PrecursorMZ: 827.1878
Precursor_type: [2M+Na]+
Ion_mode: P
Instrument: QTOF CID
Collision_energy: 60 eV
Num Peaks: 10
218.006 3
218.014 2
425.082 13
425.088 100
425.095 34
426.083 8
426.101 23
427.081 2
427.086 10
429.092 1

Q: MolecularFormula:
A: C18H18N4O5S
Q: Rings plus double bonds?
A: 12
Q: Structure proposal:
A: COc1ccc(NC(C)=O)cc1NC(=O)CN1C=Nc2ccccc2S1(=O)=O
